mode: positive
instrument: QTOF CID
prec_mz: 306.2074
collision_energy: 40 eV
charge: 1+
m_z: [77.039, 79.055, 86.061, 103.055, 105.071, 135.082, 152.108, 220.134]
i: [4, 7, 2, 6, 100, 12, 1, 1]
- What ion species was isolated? [M+H]+
- Deduce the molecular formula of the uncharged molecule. C18H27NO3
- Resolved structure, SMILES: COCc1cccc(CN2CCOCC2C2CCCC2O)c1
